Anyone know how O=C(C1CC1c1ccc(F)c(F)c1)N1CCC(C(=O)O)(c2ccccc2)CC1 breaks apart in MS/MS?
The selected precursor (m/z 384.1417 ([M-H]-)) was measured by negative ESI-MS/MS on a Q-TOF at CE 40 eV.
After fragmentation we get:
179.031 1.00
174.093 0.07
166.024 0.04
161.041 0.05
153.052 0.64
127.036 0.04
113.022 0.20
